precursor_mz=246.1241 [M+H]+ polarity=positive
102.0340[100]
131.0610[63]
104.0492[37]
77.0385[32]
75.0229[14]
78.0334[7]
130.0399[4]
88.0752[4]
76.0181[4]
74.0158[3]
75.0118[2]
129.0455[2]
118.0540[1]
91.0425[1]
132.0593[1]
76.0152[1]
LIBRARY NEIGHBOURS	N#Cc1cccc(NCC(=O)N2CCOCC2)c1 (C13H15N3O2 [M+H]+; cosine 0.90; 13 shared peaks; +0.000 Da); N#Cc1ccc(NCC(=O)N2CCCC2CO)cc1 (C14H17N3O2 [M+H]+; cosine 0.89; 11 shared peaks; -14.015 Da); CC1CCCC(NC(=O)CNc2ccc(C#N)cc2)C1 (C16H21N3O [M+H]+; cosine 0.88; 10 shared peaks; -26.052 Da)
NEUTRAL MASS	245.1164
FORMULA	C13H15N3O2
FRAGMENTS	131.0610 C8H7N2+; 104.0492 C7H6N+; 102.0340 C7H4N+
GROUPS	amide, aniline nitrogen, nitrile, benzene ring, morpholine
SMILES	N#Cc1ccc(NCC(=O)N2CCOCC2)cc1
INSTRUMENT	Bruker timsTOF Pro 2
COLLISION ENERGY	60 eV
CCS	162.6
